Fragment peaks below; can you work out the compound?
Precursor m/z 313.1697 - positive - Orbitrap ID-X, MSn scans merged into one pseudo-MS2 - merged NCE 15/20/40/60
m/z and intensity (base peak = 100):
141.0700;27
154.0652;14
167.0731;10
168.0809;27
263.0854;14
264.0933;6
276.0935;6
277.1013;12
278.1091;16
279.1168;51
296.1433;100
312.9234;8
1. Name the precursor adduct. [M+H]+
2. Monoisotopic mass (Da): 312.1626
3. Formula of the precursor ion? C22H21N2+
4. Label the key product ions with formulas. 296.1433 C22H18N+, 279.1168 C22H15+, 141.0700 C11H9+
5. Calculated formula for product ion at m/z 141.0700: C11H9+
6. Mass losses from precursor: H3N (ammonia) to 296.1433
7. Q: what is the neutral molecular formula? C22H20N2
8. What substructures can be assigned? primary amine, benzene ring
9. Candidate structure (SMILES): c1ccc2cccc(C(N)C(N)c3cccc4ccccc34)c2c1
